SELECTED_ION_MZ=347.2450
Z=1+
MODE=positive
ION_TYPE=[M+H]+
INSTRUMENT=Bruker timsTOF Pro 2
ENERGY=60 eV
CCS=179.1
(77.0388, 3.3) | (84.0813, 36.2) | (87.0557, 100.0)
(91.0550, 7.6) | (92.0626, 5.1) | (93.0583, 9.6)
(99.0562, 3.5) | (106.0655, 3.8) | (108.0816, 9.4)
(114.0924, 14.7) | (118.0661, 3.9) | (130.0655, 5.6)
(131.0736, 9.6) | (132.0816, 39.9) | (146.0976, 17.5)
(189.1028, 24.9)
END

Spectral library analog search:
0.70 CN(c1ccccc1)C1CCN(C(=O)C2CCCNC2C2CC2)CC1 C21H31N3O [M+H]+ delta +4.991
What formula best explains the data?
C19H30N4O2
How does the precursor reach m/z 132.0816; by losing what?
C10H21N3O2
Which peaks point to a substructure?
84.0813 = tetrahydropyridinium (piperidine type)
Structural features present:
amide, aniline nitrogen, urea, benzene ring, piperidine
Elucidated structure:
CC(C)C(=O)NCCNC(=O)N1CCC(N(C)c2ccccc2)CC1
